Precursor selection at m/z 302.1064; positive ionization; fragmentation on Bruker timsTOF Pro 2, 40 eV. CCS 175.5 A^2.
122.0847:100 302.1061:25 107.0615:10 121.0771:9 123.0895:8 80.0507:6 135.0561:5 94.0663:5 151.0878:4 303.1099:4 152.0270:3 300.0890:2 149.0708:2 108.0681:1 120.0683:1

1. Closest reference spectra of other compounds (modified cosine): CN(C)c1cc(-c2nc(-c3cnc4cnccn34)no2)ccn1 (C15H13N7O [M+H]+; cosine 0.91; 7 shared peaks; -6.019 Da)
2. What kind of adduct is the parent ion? [M+H]+
3. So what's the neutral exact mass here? 301.0982
4. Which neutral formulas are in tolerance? C16H16ClN3O (+3.1 ppm), C11H16FN5O2S (-5.8 ppm), C14H20FNOS2 (+6.9 ppm), C19H12FN3 (-8.0 ppm); 36 CHNOPSFCl formulas within 10 ppm
5. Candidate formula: C16H16ClN3O
6. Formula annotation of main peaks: 135.0561 C7H7N2O+, 122.0847 C7H10N2+, 80.0507 C5H6N+
7. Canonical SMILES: C1Cc2c(Cl)cccc2N1C(=O)c1ccnc(N(C)C)c1
